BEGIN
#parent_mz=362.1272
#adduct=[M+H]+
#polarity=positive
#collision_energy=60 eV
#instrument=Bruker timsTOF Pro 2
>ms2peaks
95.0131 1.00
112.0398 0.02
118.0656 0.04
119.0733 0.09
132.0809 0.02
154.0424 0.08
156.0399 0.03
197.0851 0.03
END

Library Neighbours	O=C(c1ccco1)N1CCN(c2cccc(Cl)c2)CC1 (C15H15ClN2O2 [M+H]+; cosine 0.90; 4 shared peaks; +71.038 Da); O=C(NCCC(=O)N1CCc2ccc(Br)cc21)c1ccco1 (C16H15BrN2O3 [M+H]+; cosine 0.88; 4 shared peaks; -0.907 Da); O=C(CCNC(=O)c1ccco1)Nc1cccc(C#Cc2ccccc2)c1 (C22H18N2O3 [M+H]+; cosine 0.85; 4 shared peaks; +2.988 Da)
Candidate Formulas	C18H20ClN3O3 (+1.7 ppm), C9H25ClN7O2PS (-4.8 ppm), C14H21F5NO2P (-8.5 ppm), C15H21ClF5NO (-9.0 ppm); 88 CHNOPSFCl formulas within 10 ppm
Formula	C18H20ClN3O3
Fragments	154.0424 C8H9ClN+; 119.0733 C8H9N+; 95.0131 C5H3O2+
Smiles	Clc1ccc(N2CCN(C(=O)CCNC(=O)c3ccoc3)CC2)cc1
